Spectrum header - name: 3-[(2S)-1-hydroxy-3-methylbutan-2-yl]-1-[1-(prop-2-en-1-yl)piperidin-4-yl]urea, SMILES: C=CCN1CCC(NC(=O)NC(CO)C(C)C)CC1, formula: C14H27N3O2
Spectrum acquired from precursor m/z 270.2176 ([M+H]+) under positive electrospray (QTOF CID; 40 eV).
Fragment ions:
70.0663   27 (C4H8N+); 82.0662   69 (C5H8N+); 84.0818   25 (C5H10N+); 94.0656   43 (C6H8N+); 96.0814   163 (C6H10N+); 109.0893   25 (C7H11N+); 122.0971   48 (C8H12N+); 124.1127   999 (C8H14N+); 125.0717   100 (C6H9N2O+); 167.1188   163 (C9H15N2O+)
Ion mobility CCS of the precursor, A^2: 166.0
